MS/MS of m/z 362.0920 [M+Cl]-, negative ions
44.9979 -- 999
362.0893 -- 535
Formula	C17H17N3O4
Groups	amide; benzene ring; furan
Smiles	O=C(Cc1coc2ccccc12)NC1(c2ncon2)CCOCC1
Name	2-(1-benzofuran-3-yl)-N-[4-(1,2,4-oxadiazol-3-yl)oxan-4-yl]acetamide
Instrument	Orbitrap ID-X
Collision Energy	stepped or merged NCE 15/20/60
